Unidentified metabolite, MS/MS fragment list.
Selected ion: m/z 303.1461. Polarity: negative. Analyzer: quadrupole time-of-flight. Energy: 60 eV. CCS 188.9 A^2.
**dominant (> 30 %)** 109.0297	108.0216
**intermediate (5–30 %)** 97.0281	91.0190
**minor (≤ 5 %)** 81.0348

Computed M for [M-H]-: 303.1461 + 1.0073 = 304.1534
Elemental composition C15H20N4O3 (-0.5 ppm, RDBE 8), picked from 22 formulas within 10 ppm.
Fragment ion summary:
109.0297 C6H5O2-, loss of C9H14N4O
108.0216 C4H2N3O-, loss of C11H17NO2
91.0190 C6H3O-, loss of C9H16N4O2
Conclusion: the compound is CCCN(Cc1nc(=O)[nH][nH]1)CC1COc2ccccc2O1, formula C15H20N4O3.
